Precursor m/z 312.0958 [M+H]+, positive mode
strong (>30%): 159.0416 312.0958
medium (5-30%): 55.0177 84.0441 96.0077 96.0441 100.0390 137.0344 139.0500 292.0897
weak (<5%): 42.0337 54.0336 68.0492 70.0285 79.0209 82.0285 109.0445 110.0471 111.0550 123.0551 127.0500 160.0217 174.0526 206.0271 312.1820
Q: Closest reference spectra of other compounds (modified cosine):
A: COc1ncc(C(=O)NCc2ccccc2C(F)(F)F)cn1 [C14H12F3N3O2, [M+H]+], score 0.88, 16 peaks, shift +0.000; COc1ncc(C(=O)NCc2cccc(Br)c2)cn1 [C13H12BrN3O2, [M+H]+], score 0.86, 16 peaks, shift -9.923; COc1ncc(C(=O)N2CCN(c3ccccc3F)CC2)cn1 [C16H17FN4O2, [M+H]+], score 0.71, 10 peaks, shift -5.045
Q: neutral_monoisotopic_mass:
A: 311.0882
Q: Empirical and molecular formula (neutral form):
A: C14H12F3N3O2
Q: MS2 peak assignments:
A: 159.0416 C8H6F3+, 139.0500 C6H7N2O2+, 137.0344 C6H5N2O2+
Q: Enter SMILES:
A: COc1ncc(C(=O)NCc2ccc(C(F)(F)F)cc2)cn1
Q: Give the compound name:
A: 2-METHOXY-N-{[4-(TRIFLUOROMETHYL)PHENYL]METHYL}PYRIMIDINE-5-CARBOXAMIDE
Q: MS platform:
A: Orbitrap ID-X
Q: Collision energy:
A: merged NCE 20/45/60
